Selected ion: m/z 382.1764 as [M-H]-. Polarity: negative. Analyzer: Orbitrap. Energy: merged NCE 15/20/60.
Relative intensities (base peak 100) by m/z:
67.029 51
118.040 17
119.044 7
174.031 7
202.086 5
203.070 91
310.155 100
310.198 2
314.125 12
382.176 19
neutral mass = 383.1845
candidate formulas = C17H29F3NO3P (-0.1 ppm), C21H25N3O4 (-2.2 ppm), C21H28ClF2NO (+2.4 ppm); 33 CHNOPSFCl formulas within 5 ppm
formula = C21H25N3O4
fragments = 310.155 C18H20N3O2-; 203.070 C12H11O3-; 67.029 C3H3N2-
smiles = CCCc1cc(=O)oc2cc(OC(C)C(=O)NCCCn3ccnc3)ccc12
